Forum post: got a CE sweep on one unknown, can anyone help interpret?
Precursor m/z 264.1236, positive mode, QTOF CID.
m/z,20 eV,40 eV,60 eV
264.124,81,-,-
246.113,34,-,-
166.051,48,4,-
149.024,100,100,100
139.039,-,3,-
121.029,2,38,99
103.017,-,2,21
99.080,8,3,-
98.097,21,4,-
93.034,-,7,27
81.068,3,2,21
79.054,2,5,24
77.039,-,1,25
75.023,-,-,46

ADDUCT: [M+H]+
FRAGMENTS: 246.113 C14H16NO3+; 166.051 C8H8NO3+; 149.024 C8H5O3+; 121.029 C7H5O2+; 103.017 C7H3O+; 98.097 C6H12N+; 93.034 C6H5O+; 81.068 C6H9+
FORMULA: C14H17NO4
SMILES: CC1(C)OCCC1NC(=O)c1ccc(C(=O)O)cc1
